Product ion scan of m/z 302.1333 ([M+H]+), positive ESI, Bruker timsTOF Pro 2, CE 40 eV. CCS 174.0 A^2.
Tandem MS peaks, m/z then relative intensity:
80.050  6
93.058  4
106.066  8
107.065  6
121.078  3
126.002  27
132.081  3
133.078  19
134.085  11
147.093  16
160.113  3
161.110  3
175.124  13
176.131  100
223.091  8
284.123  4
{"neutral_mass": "301.1249", "formula": "C16H19N3OS", "smiles": "Cc1nc(C(=O)N2CCCCCC2c2ccncc2)cs1", "name": "1-(2-methyl-1,3-thiazole-4-carbonyl)-2-(pyridin-4-yl)azepane"}
